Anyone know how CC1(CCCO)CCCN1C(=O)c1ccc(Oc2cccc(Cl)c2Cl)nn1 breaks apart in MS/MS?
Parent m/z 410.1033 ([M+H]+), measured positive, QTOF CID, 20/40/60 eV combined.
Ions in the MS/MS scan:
- 30-100%: 410.103 [C19H22Cl2N3O3+], 392.094 [C19H20Cl2N3O2+], 296.000 [C12H8Cl2N3O2+], 284.000 [C11H8Cl2N3O2+], 266.973 [C11H5Cl2N2O2+], 109.102 [C8H13+]
- 5-30%: 284.991, 182.977, 160.957 [C6H3Cl2O+], 132.961 [C5H3Cl2+], 81.071 [C6H9+]
- 0-5%: 176.004, 148.008, 127.113 [C8H15O+], 79.055 [C6H7+]
